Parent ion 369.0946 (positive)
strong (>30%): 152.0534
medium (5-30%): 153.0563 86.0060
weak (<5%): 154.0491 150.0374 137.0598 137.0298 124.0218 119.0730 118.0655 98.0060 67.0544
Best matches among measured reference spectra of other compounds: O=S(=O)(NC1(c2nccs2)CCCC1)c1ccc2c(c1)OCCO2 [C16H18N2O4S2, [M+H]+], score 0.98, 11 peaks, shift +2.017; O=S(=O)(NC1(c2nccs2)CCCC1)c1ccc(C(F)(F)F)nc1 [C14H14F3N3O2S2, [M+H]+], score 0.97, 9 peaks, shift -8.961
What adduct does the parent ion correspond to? [M+H]+
Molecular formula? C16H20N2O4S2
What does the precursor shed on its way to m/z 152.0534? C8H11NO4S
Predicted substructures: methoxy, sulfonamide, benzene ring, thiazole
Output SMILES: c1c(OC)cc(OC)cc1S(=O)(=O)NC1(c2nccs2)CCCC1
Which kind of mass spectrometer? Bruker timsTOF Pro 2
CE: 40 eV
Collision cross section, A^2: 182.2
